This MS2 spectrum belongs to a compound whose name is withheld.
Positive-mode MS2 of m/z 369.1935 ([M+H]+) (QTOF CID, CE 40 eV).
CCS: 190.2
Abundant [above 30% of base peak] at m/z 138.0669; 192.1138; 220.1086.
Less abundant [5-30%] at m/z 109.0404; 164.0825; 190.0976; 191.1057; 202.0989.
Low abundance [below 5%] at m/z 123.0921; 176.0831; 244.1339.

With [M+H]+ as the ion type, we get M = 369.1935 - 1.0073 = 368.1862.
At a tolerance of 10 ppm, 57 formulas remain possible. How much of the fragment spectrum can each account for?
C17H25FN4O4 +0.7 ppm, 100%
C18H29N2O4P -0.7 ppm, 100%
C13H24N10OS +1.9 ppm, 100%
C20H24N4O3 +3.8 ppm, 100%
C17H28N4O3S -5.4 ppm, 100%
Fragment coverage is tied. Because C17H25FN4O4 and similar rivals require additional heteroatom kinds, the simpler C20H24N4O3 is chosen (+3.8 ppm; RDBE 11).
Can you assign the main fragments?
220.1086 C11H14N3O2+, loss of C9H11NO
202.0989 C11H12N3O+, loss of C9H13NO2
192.1138 C10H14N3O+, loss of C10H11NO2
190.0976 C10H12N3O+, loss of C10H13NO2
164.0825 C8H10N3O+, loss of C12H15NO2
138.0669 C6H8N3O+, loss of C14H17NO2
109.0404 C5H5N2O+, loss of C15H20N2O2
These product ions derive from COc1ccnc(N2CCC(C(=O)N3CCOc4cc(C)ccc43)CC2)n1, molecular formula C20H24N4O3.
